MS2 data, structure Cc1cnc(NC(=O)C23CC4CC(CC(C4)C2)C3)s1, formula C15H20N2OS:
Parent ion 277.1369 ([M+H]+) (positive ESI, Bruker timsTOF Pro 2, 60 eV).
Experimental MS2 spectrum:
67.054=59;77.039=227;79.054=366 "C6H7+";81.070=136 "C6H9+";91.054=152;93.070=510 "C7H9+";105.070=36;107.086=322 "C8H11+";135.117=999 "C10H15+"
CCS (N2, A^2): 166.9
